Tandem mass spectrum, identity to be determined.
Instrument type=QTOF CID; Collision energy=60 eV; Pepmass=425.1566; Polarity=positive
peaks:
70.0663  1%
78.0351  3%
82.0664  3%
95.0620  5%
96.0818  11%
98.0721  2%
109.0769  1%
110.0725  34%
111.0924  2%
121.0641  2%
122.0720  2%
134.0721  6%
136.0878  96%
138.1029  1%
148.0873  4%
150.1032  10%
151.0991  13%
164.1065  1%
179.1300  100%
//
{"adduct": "[M+H]+", "neutral_mass": "424.1482", "precursor_ion": "C21H22FN6OS+", "formula": "C21H21FN6OS", "rdbe": "14", "smiles": "Cc1nc(C2CCCN(Cc3nc4cc(-c5ccc(F)cc5)sc4c(=O)[nH]3)C2)n[nH]1"}
